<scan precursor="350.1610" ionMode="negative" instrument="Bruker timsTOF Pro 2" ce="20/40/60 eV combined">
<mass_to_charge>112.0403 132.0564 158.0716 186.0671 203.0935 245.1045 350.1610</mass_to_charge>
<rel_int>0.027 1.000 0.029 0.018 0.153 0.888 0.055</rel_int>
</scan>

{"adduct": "[M-H]-", "neutral_mass": "351.1695", "candidate_formulas": "C11H25N7O4S (-1.7 ppm), C19H29NOS2 (-2.2 ppm), C19H21N5O2 (-3.6 ppm), C13H25F4NO5 (+4.0 ppm), C16H22FN5O3 (-6.8 ppm); 39 CHNOPSFCl formulas within 10 ppm", "formula": "C19H21N5O2", "smiles": "CC(=O)NC(C)C(=O)Nc1nc2ccccc2n1CCc1ccccn1"}
